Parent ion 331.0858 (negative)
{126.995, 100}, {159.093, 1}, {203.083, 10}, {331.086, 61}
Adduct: [M-H]-
neutral_monoisotopic_mass: 332.0928
Formula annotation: C17H17ClN2O3
functional_groups: carboxylic acid, tertiary amine, benzene ring, pyridine, pyrrolidine, aryl chloride
SMILES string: O=C(O)c1cccnc1CN1CCC(Oc2ccccc2Cl)C1
Instrument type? Bruker timsTOF Pro 2
Collision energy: 20 eV
Collision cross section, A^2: 176.1
